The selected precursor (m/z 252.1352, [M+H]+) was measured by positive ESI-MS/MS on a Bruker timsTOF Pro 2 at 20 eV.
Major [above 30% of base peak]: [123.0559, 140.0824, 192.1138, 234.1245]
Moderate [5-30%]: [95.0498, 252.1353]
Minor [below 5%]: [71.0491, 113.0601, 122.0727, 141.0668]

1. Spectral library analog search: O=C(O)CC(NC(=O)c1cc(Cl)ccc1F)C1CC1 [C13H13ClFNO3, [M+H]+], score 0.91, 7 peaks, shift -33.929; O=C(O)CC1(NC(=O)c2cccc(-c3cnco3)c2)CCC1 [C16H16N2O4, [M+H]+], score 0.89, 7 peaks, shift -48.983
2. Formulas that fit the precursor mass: C10H22NO4P (-2.9 ppm), C11H22ClNO3 (-3.6 ppm), C12H17N3O3 (+3.7 ppm), C10H19F2N3S (+4.6 ppm); 9 CHNOPSFCl formulas within 10 ppm
3. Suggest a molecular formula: C12H17N3O3
4. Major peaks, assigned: 192.1138 C10H14N3O+, 140.0824 C6H10N3O+, 123.0559 C6H7N2O+
5. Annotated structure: c1(C(=O)NC2(CC(=O)O)CCC2)cc(CC)[nH]n1
